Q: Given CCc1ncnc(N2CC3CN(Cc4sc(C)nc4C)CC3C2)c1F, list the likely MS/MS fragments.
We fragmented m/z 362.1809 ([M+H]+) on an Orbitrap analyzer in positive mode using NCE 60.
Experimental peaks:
237.1509 = 4
194.1086 = 4
127.0662 = 7
126.0367 = 100
85.0102 = 21
44.9792 = 3
44.0493 = 2
